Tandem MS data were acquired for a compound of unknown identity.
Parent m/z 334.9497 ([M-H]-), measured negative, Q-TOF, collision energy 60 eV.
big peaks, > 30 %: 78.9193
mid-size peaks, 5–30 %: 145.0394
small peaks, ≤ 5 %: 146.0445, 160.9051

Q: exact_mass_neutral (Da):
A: 335.9568
Q: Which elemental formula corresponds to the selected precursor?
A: C13H8BrN2O2S-
Q: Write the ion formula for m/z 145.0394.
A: C8H5N2O-
Q: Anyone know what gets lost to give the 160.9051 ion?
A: C9H6N2O2
Q: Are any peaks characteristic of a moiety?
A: 78.9193 = bromide
Q: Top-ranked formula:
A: C13H9BrN2O2S
Q: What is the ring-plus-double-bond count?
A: 10
Q: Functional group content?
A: amide, lactam, benzene ring, thiophene, aryl bromide
Q: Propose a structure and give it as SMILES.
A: O=C1CN(C(=O)c2ccc(Br)s2)c2ccccc2N1
